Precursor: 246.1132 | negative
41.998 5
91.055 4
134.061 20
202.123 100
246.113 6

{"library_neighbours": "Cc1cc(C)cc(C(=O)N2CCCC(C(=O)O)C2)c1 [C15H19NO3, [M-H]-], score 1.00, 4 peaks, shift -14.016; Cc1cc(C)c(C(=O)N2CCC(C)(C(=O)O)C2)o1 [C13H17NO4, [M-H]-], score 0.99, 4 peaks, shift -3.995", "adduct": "[M-H]-", "neutral_mass": "247.1208", "formula": "C14H17NO3", "fragments": "202.123 C13H16NO-; 134.061 C8H8NO-; 41.998 CNO-", "neutral_losses": "CO2 (carbon dioxide) to 202.123", "smiles": "Cc1ccc(C(=O)N2CCCC(C(=O)O)C2)cc1", "instrument": "Orbitrap ID-X", "collision_energy": "NCE 30%"}
